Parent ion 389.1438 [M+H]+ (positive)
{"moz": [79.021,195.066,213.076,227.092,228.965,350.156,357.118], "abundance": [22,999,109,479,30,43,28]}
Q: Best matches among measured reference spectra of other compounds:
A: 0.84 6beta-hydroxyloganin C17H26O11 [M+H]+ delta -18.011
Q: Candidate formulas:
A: C17H24O10 (-1.1 ppm), C19H18F6N2 (-2.3 ppm), C14H16F4N8O (-4.6 ppm); 63 CHNOPSFCl formulas within 5 ppm
Q: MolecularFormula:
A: C17H24O10
Q: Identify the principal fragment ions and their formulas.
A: 227.092 C11H15O5+; 213.076 C10H13O5+; 195.066 C10H11O4+
Q: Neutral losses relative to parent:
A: C6H10O5 (an anhydrohexose) to 227.092
Q: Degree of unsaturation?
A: 6
Q: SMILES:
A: COC(=O)C1=COC(OC2OC(CO)C(O)C(O)C2O)C2C(C)CC(=O)C12
Q: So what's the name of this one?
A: Verbenalin
Q: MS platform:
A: Orbitrap ID-X
Q: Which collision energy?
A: 15% (normalized)
